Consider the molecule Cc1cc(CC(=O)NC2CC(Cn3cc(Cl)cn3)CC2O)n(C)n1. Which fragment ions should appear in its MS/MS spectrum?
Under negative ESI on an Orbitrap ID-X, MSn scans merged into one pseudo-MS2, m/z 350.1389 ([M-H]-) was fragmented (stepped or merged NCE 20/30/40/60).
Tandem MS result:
m/z | rel. int.
:--- | :---
41.998 | 15
65.014 | 6
73.980 | 9
100.991 | 100
240.054 | 8
350.139 | 17
